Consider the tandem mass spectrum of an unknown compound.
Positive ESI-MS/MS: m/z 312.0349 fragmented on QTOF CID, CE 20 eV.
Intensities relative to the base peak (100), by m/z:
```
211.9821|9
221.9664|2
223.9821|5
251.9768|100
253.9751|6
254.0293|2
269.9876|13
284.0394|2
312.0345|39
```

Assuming [M+H]+, subtracting the adduct gives 312.0349 - 1.0073 = 311.0276 Da for the neutral.
The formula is C12H14BrN3O2 (+2.2 ppm, RDBE 7).
Formulas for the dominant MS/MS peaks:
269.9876 C9H9BrN3O2+, loss of propene (C3H6)
251.9768 C9H7BrN3O+, loss of C3H8O
223.9821 C8H7BrN3+, loss of C4H8O2
211.9821 C7H7BrN3+, loss of C5H8O2
Annotated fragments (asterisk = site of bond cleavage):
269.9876 *OCC(=O)Nc1ncc2[nH]ccc2c1Br
251.9768 *CC(=O)Nc1ncc2[nH]ccc2c1Br
211.9821 *Nc1ncc2[nH]ccc2c1Br
It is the C12H14BrN3O2 compound drawn as CC(C)OCC(=O)Nc1ncc2[nH]ccc2c1Br.
